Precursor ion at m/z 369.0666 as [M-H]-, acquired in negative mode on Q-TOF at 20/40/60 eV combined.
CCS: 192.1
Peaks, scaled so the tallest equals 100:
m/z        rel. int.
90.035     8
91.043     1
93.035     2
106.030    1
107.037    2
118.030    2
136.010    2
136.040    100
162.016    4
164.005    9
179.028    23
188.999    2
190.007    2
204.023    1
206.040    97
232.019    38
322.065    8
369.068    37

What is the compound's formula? C17H14N4O4S. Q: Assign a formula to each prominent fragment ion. 322.065 C17H12N3O2S-; 232.019 C10H6N3O2S-; 206.040 C9H8N3OS-; 179.028 C8H7N2OS-; 136.040 C7H6NO2-. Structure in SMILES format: CC(=O)Nc1ccc2nc(NC(=O)Cc3ccccc3[N+](=O)[O-])sc2c1.
